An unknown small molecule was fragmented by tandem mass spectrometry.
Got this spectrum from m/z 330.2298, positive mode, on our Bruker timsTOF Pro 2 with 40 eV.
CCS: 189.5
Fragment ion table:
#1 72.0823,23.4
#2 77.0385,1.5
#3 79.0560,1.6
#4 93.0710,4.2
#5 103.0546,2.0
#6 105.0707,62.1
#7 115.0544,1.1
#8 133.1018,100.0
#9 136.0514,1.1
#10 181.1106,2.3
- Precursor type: [M+H]+
- Formula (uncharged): C18H27N5O
- Detected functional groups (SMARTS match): tertiary amine, urea, benzene ring, pyrazole
- Tentative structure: Cc1cccc(C(C)(C)NC(=O)Nc2cnn(CCN(C)C)c2)c1
